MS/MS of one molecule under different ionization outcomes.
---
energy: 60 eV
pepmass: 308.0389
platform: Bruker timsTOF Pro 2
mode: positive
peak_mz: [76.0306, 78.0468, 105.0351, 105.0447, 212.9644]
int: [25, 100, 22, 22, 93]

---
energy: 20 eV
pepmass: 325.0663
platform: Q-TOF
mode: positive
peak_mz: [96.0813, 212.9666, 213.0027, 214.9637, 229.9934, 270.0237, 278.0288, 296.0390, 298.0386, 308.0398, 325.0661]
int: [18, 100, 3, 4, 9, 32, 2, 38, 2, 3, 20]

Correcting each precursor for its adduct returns 324.0582 from 308.0389 as [M+H-NH3]+, 324.0590 from 325.0663 as [M+H]+.
Formula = C13H17BrN4O
Fragments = from the [M+H-NH3]+ precursor, 212.9644 C7H6BrN2O+; 105.0447 C6H5N2+; 105.0351 C7H5O+; 78.0468 C6H6+; 76.0306 C6H4+
Name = N-{1-aminospiro[2.3]hexan-5-yl}-3-bromo-4H,5H,6H-pyrrolo[1,2-b]pyrazole-2-carboxamide
Smiles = NC1CC12CC(NC(=O)c1nn3c(c1Br)CCC3)C2
